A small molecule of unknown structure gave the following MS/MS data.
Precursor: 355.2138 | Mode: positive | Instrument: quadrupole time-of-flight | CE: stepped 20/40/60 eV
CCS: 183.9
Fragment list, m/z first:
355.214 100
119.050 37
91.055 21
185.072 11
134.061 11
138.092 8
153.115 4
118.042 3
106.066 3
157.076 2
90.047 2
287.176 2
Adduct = [M+H]+
Formula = C20H26N4O2
Smiles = C1CC(=O)NC(C(C)(C)C)C1NC(=O)c1cccc(Cn2ccnc2)c1
Name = N-[(2S,3R)-2-tert-butyl-6-oxopiperidin-3-yl]-3-[(1H-imidazol-1-yl)methyl]benzamide
